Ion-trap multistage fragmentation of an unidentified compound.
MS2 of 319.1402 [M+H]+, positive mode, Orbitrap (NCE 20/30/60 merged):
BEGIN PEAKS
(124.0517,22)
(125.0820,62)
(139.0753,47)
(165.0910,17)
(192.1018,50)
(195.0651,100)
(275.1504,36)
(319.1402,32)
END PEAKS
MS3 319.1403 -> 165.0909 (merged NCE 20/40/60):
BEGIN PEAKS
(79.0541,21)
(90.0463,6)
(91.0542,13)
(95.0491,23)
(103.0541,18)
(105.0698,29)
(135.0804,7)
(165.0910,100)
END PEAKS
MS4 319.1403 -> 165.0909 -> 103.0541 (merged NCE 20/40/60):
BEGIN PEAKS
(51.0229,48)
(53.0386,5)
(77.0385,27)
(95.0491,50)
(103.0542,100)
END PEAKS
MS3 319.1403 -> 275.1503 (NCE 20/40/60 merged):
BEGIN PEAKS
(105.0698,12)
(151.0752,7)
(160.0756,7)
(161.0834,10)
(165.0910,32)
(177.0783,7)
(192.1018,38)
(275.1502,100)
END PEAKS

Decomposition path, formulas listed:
C15H19N4O4+ -(CO2)-> C14H19N4O2+
Q: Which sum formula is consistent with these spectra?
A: C15H18N4O4
Q: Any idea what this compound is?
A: 2-(3,5-dimethoxyphenyl)-2-{5H,6H,7H,8H-[1,2,4]triazolo[1,5-a]pyrazin-7-yl}acetic acid
Q: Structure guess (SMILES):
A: COc1cc(OC)cc(C(C(=O)O)N2CCn3ncnc3C2)c1
